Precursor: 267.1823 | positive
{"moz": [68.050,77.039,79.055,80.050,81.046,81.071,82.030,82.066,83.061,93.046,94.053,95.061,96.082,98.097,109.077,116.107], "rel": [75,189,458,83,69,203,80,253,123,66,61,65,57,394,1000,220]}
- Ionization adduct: [M+H]+
- What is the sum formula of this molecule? C13H22N4O2
- Anyone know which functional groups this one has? alcohol, urea, piperidine, pyrazole
- Molecular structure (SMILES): Cn1cc(CCNC(=O)N2CCC(CO)CC2)cn1
- Which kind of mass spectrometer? Bruker timsTOF Pro 2
- CE: 60 eV
- CCS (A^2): 154.2
